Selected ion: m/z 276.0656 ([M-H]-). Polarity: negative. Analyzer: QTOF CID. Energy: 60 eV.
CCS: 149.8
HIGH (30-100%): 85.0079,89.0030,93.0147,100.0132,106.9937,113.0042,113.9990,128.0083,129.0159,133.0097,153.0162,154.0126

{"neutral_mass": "277.0726", "formula": "C12H11F4NO2", "groups": "amide, phenol, benzene ring, aryl fluoride", "smiles": "O=C(c1c(O)cc(F)cc1F)N(CC(F)F)C1CC1"}
